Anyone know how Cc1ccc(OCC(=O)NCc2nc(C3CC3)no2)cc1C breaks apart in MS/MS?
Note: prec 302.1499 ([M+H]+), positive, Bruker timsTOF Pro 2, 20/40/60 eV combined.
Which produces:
(77.0393, 0.26)|(79.0550, 0.25)|(105.0705, 0.96)|(107.0861, 0.21)|(135.0808, 1.00)|(152.0825, 0.63)|(192.1025, 0.22)|(302.1505, 0.32)
Collision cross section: 177.4
